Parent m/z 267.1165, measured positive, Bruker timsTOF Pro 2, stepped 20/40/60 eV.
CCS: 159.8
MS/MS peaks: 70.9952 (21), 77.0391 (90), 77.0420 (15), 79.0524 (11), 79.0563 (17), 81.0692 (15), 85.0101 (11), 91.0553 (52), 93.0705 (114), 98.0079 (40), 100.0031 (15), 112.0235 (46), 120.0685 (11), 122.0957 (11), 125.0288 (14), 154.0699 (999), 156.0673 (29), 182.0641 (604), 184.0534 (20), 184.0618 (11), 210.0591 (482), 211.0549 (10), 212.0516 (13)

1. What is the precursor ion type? [M+H]+
2. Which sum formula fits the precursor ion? C13H19N2O2S+
3. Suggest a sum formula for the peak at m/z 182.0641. C9H12NOS+
4. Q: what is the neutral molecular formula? C13H18N2O2S
5. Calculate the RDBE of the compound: 6
6. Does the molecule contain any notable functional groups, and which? amide; thiazole
7. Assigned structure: O=C(Cn1c2c(sc1=O)CCCCC2)NC1CC1
8. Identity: N-cyclopropyl-2-{2-oxo-2H,3H,4H,5H,6H,7H,8H-cyclohepta[d][1,3]thiazol-3-yl}acetamide
